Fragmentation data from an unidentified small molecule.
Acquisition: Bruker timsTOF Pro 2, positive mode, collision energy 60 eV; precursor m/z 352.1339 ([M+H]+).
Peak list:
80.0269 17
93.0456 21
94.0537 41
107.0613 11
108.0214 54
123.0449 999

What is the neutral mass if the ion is [M+H]+? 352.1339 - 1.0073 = 351.1266 Da.
Accurate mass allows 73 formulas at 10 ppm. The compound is C16H21N3O4S (+3.8 ppm, 8 rings plus double bonds).
Product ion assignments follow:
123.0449 C7H7O2+, loss of C9H15N3O2S
94.0537 C5H6N2+, loss of C11H16NO4S
Cleavage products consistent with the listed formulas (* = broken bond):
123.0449 *C(=O)c1ccc(CC)o1
94.0537 *c1cnn(CC)c1
Compound: 3-(1-ethyl-1H-pyrazol-4-yl)-4-(5-ethylfuran-2-carbonyl)-1lambda6-thiomorpholine-1,1-dione. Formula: C16H21N3O4S. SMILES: CCc1ccc(C(=O)N2CCS(=O)(=O)CC2c2cnn(CC)c2)o1.
